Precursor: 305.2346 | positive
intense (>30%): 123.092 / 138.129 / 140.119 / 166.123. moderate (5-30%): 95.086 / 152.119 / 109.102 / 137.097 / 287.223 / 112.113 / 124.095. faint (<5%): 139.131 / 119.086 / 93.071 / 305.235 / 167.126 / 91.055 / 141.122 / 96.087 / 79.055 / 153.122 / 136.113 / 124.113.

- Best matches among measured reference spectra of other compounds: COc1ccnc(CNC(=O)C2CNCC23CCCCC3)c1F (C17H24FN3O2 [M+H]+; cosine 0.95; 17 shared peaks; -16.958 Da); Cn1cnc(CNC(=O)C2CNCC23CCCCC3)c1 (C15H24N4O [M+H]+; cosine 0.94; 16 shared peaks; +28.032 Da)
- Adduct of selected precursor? [M+H]+
- Possible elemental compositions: C14H29FN4O2 (-0.4 ppm), C16H33ClN2O (-2.7 ppm), C17H28N4O (+3.3 ppm); 8 CHNOPSFCl formulas within 10 ppm
- What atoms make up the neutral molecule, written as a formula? C17H28N4O
- 2D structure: Cc1cc(CCNC(=O)C2CNCC23CCCCC3)nn1C
- Instrument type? Bruker timsTOF Pro 2
- Energy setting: 40 eV
- Collision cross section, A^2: 177.7
